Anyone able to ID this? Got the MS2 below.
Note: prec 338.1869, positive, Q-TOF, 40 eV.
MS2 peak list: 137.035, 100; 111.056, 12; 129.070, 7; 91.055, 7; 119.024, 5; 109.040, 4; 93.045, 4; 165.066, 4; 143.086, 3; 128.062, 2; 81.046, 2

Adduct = [M+H]+
Formula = C20H23N3O2
Smiles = C1CCC12CN(C(=O)Nc1cccnc1OCC)C2c1ccccc1
